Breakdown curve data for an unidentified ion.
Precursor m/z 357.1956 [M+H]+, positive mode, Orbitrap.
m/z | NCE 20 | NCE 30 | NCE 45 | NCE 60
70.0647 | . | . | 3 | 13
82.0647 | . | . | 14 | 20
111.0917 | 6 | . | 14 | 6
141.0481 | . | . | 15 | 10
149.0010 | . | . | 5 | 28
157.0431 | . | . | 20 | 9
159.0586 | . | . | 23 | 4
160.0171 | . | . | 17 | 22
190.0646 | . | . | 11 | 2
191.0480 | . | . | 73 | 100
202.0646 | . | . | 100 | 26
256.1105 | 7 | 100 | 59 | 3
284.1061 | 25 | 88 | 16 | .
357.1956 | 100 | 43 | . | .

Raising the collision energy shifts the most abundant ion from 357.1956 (C16H29N4O3S+) to 191.0480 (C6H11N2O3S+).
{"formula": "C16H28N4O3S", "name": "N-(BUTAN-2-YL)-1-{[1-(PROPAN-2-YL)-1H-IMIDAZOL-4-YL]SULFONYL}PIPERIDINE-4-CARBOXAMIDE", "smiles": "CCC(C)NC(=O)C1CCN(S(=O)(=O)c2cn(C(C)C)cn2)CC1"}
